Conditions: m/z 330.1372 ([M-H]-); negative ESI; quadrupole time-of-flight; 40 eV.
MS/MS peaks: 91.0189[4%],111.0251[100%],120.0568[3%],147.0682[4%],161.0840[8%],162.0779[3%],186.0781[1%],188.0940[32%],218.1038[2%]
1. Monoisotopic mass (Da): 331.1445
2. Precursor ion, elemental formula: C16H17FN5O2-
3. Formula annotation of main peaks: 188.0940 C9H10N5-; 162.0779 C7H8N5-; 147.0682 C7H7N4-; 111.0251 C6H4FO-; 91.0189 C6H3O-
4. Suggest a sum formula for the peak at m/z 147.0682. C7H7N4-
5. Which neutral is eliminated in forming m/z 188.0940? C7H7FO2
6. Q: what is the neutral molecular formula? C16H18FN5O2
7. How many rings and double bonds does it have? 10
8. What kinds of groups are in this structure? alcohol; aniline nitrogen; benzene ring; pyrimidine; aryl fluoride
9. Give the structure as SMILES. CCc1cc(NCC(O)COc2cccc(F)c2)n2ncnc2n1
10. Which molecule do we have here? 1-({5-ethyl-[1,2,4]triazolo[1,5-a]pyrimidin-7-yl}amino)-3-(3-fluorophenoxy)propan-2-ol
